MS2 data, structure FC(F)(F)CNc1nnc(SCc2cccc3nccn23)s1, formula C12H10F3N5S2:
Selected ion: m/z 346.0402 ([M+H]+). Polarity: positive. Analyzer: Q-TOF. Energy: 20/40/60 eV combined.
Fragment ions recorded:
163.0330 = 999, 132.0686 = 959, 346.0411 = 285,
131.0609 = 248, 119.0608 = 76, 162.0249 = 62,
184.0156 = 44, 313.0610 = 33, 136.0220 = 27,
104.0501 = 27
